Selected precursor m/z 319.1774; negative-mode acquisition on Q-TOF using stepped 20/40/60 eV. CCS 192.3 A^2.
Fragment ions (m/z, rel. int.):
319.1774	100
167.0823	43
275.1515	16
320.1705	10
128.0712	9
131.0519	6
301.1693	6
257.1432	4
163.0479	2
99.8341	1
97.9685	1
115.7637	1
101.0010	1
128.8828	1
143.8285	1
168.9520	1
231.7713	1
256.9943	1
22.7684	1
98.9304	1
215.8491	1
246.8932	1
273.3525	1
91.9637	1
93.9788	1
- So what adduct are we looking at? [M-H]-
- Formula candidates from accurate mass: C16H24N4O3 (-0.5 ppm), C11H25ClN8O (+2.2 ppm), C9H24N10OS (-2.7 ppm); 19 CHNOPSFCl formulas within 10 ppm
- What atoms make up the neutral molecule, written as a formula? C16H24N4O3
- Composition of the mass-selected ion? C16H23N4O3-
- Interpreted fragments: 301.1693 C16H21N4O2-, 275.1515 C14H19N4O2-, 257.1432 C14H17N4O-, 167.0823 C8H11N2O2-
- Predicted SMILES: CNC(=O)C1(NC(=O)c2n[nH]c3c2CC(C)OC3C)CCCC1
